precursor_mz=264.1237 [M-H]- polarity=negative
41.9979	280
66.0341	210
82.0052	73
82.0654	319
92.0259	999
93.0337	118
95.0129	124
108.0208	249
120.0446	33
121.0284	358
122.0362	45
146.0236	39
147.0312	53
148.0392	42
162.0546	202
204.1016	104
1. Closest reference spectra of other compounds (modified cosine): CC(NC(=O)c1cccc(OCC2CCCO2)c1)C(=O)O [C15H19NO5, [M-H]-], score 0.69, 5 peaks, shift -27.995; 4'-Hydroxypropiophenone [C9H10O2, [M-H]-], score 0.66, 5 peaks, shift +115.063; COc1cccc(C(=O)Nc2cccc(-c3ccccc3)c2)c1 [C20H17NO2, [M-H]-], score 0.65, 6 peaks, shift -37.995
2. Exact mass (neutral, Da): 265.1314
3. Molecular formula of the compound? C14H19NO4
4. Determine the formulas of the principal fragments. 121.0284 C7H5O2-; 92.0259 C6H4O-; 82.0654 C5H8N-; 66.0341 C4H4N-; 41.9979 CNO-
5. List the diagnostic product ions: 41.9979 = cyanate
6. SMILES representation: N(C(=O)c1cccc(OC)c1)C(CC(C)C)C(=O)O
7. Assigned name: N-(3-methoxybenzoyl)leucine
8. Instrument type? Orbitrap ID-X
9. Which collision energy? NCE 60%
